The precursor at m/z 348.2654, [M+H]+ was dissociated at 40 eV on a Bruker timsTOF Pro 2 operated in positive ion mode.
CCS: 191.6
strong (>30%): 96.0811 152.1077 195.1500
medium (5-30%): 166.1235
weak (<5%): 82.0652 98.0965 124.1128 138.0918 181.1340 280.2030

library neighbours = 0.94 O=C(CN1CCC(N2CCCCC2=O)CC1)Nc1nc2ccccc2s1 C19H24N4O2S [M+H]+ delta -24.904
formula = C20H33N3O2
groups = amide, lactam, tertiary amine, piperidine
smiles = CC(C1CC1)N(C(=O)CN1CCC(N2CCCCC2=O)CC1)C1CC1
